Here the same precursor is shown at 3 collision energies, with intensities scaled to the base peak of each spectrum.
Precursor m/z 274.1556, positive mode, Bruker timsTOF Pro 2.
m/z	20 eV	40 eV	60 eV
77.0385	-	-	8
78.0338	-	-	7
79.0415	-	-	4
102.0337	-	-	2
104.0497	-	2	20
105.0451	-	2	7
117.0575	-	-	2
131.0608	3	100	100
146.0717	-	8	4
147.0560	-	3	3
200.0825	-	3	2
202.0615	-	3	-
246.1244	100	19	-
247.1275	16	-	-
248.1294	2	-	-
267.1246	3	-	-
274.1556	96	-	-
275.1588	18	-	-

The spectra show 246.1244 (C13H16N3O2+) as the strongest signal at low energy, with 131.0608 (C8H7N2+) taking its place at high energy.
Which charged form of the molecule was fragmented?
[M+H]+
Key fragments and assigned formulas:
246.1244 C13H16N3O2+, 131.0608 C8H7N2+, 104.0497 C7H6N+
Neutral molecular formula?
C15H19N3O2
Give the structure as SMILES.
C(C)C(OC)c1nc(C2(c3ccncc3)CCC2)no1
